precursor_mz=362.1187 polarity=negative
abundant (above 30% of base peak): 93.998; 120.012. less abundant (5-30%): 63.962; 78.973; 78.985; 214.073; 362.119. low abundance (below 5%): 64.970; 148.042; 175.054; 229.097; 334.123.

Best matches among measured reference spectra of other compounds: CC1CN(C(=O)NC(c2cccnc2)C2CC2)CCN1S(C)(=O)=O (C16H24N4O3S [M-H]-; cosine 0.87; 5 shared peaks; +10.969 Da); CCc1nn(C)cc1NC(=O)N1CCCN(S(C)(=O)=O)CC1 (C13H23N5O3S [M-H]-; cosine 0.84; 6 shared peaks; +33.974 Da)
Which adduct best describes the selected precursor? [M-H]-
Based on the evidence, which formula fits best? C17H21N3O4S
Assign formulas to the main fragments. 120.012 C3H6NO2S-, 93.998 CH4NO2S-, 78.985 CH3O2S-, 78.973 HNO2S-, 63.962 O2S-
Structure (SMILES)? COc1ccc2nc(C(=O)N3CCC(NS(C)(=O)=O)CC3)ccc2c1
MS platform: Bruker timsTOF Pro 2
Which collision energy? 40 eV
CCS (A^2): 197.9
